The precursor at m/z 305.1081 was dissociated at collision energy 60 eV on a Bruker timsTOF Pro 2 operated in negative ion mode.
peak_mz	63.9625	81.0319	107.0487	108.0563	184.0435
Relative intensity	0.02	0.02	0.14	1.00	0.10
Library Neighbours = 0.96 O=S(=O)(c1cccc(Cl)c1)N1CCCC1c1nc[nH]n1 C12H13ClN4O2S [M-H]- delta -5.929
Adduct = [M-H]-
Formula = C14H18N4O2S
Fragments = 184.0435 C8H10NO2S-, 108.0563 C5H6N3-
Groups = sulfonamide, benzene ring, pyrrolidine
Smiles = Cc1ccc(S(=O)(=O)N2CCCC2c2ncn[nH]2)c(C)c1
